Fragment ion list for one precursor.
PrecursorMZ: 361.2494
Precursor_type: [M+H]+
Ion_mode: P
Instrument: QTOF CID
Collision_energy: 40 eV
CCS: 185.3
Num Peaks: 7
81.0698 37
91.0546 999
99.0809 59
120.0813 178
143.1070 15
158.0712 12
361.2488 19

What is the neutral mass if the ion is [M+H]+? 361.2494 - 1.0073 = 360.2421 Da.
Formula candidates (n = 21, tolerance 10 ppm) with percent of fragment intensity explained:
C21H32N2O3 +2.3 ppm, 100%
C19H29FN6 -4.6 ppm, 99%
C17H28N8O +9.8 ppm, 100%
Explained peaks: C21H32N2O3 ties C17H28N8O. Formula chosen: C21H32N2O3 (+2.3 ppm, RDBE 7).
Main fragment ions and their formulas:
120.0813 C8H10N+, loss of C13H23NO3
99.0809 C6H11O+, loss of C15H22N2O2
91.0546 C7H7+, loss of C14H26N2O3; benzyl/tropylium
81.0698 C6H9+, loss of C15H24N2O3
Q: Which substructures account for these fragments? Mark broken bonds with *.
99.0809 *CC1CCCCO1
91.0546 *Cc1ccccc1
Formula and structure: C21H32N2O3; CC(OCC1CCCCO1)C(=O)NCC1(C)CN(Cc2ccccc2)C1
The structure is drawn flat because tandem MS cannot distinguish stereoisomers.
